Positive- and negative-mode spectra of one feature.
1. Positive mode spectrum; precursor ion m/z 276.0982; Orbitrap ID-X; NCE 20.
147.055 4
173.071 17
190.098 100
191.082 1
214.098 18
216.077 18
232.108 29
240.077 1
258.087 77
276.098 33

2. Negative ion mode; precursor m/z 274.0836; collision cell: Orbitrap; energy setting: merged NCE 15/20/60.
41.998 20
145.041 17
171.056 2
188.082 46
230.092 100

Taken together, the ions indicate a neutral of 275.0909 from 276.0982 as [M+H]+; 275.0909 from 274.0836 as [M-H]-.
1. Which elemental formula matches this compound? C13H13N3O4
2. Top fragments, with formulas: from the [M-H]- precursor, 230.092 C12H12N3O2-; 188.082 C10H10N3O-; 145.041 C8H5N2O-; 41.998 CNO-
3. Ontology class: Organoheterocyclic compounds > Diazanaphthalenes > Benzodiazines
4. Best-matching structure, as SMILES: CC(NC(=O)CC(=O)O)c1nc(=O)c2ccccc2[nH]1
